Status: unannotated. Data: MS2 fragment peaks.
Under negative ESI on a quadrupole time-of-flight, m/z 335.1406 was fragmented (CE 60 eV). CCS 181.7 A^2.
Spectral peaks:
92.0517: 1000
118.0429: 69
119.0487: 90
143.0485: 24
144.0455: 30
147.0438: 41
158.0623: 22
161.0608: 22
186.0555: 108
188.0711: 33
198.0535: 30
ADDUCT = [M-H]-
FORMULA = C20H20N2O3
SMILES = C1CCN(C(=O)c2ccc3c(c2)CCO3)C1C(=O)Nc1ccccc1
